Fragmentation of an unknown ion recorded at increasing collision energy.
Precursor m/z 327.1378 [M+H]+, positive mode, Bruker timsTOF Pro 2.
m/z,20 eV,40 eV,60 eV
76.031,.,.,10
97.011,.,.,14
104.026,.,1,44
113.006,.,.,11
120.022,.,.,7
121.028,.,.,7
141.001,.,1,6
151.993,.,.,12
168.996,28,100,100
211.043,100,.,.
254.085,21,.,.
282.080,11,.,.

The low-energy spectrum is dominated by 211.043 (C10H11O3S+), the high-energy spectrum by 168.996 (C7H5O3S+).
Main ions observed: 282.080 C13H16NO4S+, 254.085 C12H16NO3S+, 211.043 C10H11O3S+, 168.996 C7H5O3S+, 151.993 C7H4O2S+, 113.006 C5H5OS+, 104.026 C7H4O+, 97.011 C5H5S+
What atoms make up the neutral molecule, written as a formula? C15H22N2O4S
Putative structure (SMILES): CC(NC(=O)c1ccccc1S(=O)(=O)C(C)C)C(=O)N(C)C
Give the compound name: N,N-dimethyl-2-{[2-(propane-2-sulfonyl)phenyl]formamido}propanamide
